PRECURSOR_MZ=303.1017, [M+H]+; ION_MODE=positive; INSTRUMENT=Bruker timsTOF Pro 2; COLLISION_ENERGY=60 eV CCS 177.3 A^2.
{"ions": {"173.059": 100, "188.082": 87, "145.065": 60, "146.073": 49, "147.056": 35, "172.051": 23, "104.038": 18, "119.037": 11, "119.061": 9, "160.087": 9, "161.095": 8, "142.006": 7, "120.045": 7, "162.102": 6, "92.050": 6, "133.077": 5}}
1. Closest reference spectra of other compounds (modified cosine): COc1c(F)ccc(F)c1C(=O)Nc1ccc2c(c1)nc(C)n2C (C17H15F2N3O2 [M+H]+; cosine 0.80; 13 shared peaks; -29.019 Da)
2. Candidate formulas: C11H24FO2PS2 (+1.6 ppm), C14H20Cl2N2O (-2.8 ppm), C15H15ClN4O (+3.3 ppm); 56 CHNOPSFCl formulas within 10 ppm
3. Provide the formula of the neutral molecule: C15H15ClN4O
4. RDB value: 10
5. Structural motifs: amide; benzene ring; imidazole; aryl chloride
6. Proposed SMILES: Cc1nc2cc(NC(=O)c3cc(Cl)cn3C)ccc2n1C
